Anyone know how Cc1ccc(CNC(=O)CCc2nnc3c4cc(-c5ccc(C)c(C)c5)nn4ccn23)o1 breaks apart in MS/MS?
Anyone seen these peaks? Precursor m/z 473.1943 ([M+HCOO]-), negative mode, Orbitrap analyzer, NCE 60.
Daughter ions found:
Product m/z    Rel. Int.      annotation
--------------------------------------------
44.9976        1.00
110.0605       0.42           C6H8NO-
262.1086       0.21
